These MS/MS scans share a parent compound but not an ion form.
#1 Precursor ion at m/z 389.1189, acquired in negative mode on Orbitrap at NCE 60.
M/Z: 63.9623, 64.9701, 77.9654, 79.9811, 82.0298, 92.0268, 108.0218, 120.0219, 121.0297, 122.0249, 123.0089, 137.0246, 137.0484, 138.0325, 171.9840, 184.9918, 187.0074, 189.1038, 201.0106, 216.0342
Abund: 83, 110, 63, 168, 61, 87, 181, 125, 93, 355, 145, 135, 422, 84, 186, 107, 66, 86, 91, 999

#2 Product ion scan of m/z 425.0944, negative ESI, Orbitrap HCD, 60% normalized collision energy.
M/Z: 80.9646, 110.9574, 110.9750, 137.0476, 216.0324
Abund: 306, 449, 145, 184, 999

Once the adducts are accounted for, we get 390.1262 from 389.1189 as [M-H]-, 390.1250 from 425.0944 as [M+Cl]-.
MolecularFormula: C19H22N2O5S. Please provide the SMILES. COc1ccc(OC)c(S(=O)(=O)NCC2CC(=O)N(c3ccccc3)C2)c1.
